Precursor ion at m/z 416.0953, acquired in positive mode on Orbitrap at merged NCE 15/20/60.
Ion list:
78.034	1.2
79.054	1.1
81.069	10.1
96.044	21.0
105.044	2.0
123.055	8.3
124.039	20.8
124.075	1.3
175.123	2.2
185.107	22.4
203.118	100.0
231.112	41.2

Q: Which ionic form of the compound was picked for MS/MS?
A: [M+H]+
Q: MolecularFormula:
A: C20H22BrN3O2
Q: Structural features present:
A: amide, benzene ring, pyridine, aryl bromide
Q: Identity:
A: N-{1-[(3-bromo-4-methylanilino)carbonyl]cyclohexyl}-2-pyridinecarboxamide
Q: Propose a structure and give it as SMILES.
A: O=C(NC1(C(=O)Nc2ccc(C)c(Br)c2)CCCCC1)c1ccccn1
